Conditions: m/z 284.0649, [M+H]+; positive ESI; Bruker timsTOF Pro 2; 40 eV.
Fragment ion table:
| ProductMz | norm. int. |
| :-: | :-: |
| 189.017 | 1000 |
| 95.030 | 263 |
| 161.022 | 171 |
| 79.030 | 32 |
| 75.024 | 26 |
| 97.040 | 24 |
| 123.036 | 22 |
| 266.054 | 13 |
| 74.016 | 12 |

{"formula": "C12H8F3N3O2", "smiles": "O=C(Nc1ncccn1)c1ccc(OC(F)(F)F)cc1"}
